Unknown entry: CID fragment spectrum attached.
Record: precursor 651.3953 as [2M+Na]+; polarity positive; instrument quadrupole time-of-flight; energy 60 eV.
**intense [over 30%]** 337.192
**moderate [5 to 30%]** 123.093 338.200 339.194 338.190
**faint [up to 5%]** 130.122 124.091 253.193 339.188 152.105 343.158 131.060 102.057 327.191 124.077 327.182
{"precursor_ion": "C32H60N4NaO4S2+", "formula": "C16H30N2O2S", "smiles": "CCSC1CCCC(NC(=O)N2CCCC(COC)C2)C1"}
